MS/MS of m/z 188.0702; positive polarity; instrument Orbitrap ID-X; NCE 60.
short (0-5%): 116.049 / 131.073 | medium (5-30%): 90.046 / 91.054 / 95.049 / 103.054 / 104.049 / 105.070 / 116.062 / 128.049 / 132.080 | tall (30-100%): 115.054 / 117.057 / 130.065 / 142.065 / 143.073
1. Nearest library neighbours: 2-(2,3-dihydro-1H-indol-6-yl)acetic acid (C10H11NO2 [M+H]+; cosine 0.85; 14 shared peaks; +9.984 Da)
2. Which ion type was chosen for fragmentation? [M+H-H2O]+
3. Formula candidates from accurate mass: C11H11NO3 (-2.0 ppm), C6H12ClN5O (+2.2 ppm), C5H12N5O2P (+3.1 ppm); 5 CHNOPSFCl formulas within 5 ppm
4. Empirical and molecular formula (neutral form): C11H11NO3
5. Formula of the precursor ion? C11H10NO2+
6. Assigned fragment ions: 143.073 C10H9N+; 142.065 C10H8N+; 130.065 C9H8N+; 117.057 C8H7N+; 115.054 C9H7+
7. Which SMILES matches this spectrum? n1(CC(=O)O)cc(CO)c2ccccc21
